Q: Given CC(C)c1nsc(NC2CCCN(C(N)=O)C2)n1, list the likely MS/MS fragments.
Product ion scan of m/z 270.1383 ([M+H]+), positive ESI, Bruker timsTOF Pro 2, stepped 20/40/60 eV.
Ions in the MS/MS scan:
253.1118: 100; 227.1327: 89; 210.1064: 66; 270.1387: 53; 114.0375: 25; 156.0593: 21; 109.0762: 18; 141.0482: 14
